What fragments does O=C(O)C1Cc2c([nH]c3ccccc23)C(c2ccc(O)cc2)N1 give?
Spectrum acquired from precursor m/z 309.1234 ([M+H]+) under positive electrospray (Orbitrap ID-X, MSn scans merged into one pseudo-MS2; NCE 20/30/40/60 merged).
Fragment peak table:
S 30-100%: 236.107
M 5-30%: 115.054	159.092	163.054	165.070	206.096	217.089	218.096	220.076	221.083	222.091	234.091	235.099	309.123
W 0-5%: 91.054	107.049	142.065	143.073	204.081	233.084
